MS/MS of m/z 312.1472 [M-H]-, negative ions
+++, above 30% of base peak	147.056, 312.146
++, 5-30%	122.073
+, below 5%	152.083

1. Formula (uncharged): C16H19N5O2
2. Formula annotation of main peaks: 152.083 C7H10N3O-, 147.056 C8H7N2O-, 122.073 C6H8N3-
3. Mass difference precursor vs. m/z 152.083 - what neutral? C9H8N2O
4. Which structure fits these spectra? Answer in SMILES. Cc1ccc2oc(NCC3CCOC3c3nnc(C)[nH]3)nc2c1
5. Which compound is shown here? 5-methyl-N-{[(2S,3S)-2-(5-methyl-4H-1,2,4-triazol-3-yl)oxolan-3-yl]methyl}-1,3-benzoxazol-2-amine
6. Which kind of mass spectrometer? Bruker timsTOF Pro 2
7. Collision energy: stepped 20/40/60 eV
8. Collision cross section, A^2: 191.2
